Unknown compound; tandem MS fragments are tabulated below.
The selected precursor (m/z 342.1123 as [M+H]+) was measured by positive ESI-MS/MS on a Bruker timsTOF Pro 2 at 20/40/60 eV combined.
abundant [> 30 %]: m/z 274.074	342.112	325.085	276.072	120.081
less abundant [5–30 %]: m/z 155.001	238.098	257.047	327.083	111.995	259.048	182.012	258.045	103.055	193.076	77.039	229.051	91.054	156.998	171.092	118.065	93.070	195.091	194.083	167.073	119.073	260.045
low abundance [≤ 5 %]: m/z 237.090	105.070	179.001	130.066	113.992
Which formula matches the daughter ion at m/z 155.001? C6H4ClN2O+
Loss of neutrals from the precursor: H3N (ammonia) to 325.085
Which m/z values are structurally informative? 77.039 = phenyl
Based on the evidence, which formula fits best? C17H16ClN5O
Moieties: amide, benzene ring, pyridine, imidazole, aryl chloride
Please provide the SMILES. NC(=O)c1cnc(NCc2cccc(Cn3ccnc3)c2)c(Cl)c1
